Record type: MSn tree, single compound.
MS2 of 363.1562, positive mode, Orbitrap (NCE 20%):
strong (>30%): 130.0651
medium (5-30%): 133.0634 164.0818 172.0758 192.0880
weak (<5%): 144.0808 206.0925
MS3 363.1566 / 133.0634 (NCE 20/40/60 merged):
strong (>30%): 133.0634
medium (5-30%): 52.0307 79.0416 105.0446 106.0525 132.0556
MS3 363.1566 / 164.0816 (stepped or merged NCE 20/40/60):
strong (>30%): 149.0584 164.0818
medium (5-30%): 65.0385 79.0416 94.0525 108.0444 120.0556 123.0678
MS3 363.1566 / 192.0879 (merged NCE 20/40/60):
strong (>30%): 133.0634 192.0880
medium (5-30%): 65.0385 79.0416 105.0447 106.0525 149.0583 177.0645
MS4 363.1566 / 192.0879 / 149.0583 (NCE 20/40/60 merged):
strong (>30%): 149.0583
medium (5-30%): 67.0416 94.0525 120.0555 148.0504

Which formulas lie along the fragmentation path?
C19H19N6O2+, minus C11H9NO gives C8H10N5O+, minus CH3N2 gives C7H7N3O+
- Fragmented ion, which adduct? [M+H]+
- Formula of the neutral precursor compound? C19H18N6O2
- SMILES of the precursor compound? COc1ccc(NC(=O)CCc2c[nH]c3ccccc23)cc1-n1cnnn1
